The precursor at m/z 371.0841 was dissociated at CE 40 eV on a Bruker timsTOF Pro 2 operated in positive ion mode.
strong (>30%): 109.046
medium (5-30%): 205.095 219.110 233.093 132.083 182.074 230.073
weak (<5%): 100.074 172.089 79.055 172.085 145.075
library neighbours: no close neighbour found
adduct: [M+Na]+
formula: C17H17FN2O3S
rdbe: 10
groups: lactam, sulfonamide, benzene ring, aryl fluoride
smiles: O=C1Cc2ccccc2N1CCNS(=O)(=O)Cc1ccc(F)cc1
name: 1-(4-fluorophenyl)-N-[2-(2-oxo-2,3-dihydro-1H-indol-1-yl)ethyl]methanesulfonamide
